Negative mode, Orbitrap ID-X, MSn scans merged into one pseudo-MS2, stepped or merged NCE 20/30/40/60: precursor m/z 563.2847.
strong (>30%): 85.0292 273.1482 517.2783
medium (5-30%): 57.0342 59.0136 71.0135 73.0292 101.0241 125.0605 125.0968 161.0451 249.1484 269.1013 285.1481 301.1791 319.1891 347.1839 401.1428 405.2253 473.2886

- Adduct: [M+HCOO]-
- Candidate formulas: C27H48Cl2N2OS (+0.1 ppm), C23H47ClO10 (+1.4 ppm), C21H46N2O10S (-1.6 ppm), C29H42O8 (-2.8 ppm), C25H47ClN4OS2 (-2.9 ppm); 105 CHNOPSFCl formulas within 5 ppm
- What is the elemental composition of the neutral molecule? C29H42O8
- Ion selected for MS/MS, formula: C30H43O10-
- Fragment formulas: 517.2783 C29H41O8-, 273.1482 C17H21O3-, 85.0292 C4H5O2-
- Key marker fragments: 59.0136 = acetate or sugar cross-ring ion
- What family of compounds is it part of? Triterpenoids
- Output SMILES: CC1OC(=O)C(C)C1CC(=O)C(C)(O)C1CCC2(O)C3=CC(=O)C4CC(O)C(O)CC4(C)C3CCC12C
- Most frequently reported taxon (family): Lamiaceae
